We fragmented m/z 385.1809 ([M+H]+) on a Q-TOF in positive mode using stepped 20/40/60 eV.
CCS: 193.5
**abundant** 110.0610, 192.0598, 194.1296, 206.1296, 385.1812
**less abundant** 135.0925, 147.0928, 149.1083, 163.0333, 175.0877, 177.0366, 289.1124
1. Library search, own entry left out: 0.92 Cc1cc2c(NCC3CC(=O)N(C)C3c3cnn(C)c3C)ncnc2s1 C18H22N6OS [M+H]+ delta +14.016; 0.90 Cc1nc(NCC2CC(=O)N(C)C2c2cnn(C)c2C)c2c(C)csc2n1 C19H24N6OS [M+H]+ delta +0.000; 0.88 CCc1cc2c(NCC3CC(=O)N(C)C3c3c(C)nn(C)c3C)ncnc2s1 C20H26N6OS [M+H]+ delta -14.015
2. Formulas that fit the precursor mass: C19H24N6OS (+1.0 ppm), C18H28N2O5S (+4.5 ppm), C15H24N6O6 (-5.5 ppm), C17H27F3O6 (-6.1 ppm), C14H30FN4O3PS (-6.3 ppm); 89 CHNOPSFCl formulas within 10 ppm
3. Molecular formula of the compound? C19H24N6OS
4. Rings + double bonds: 11
5. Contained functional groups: lactam, thiophene, pyrazole, pyrimidine
6. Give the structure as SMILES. c12cc(CC)sc1ncnc2NCC1CC(=O)N(C)C1c1cnn(C)c1C
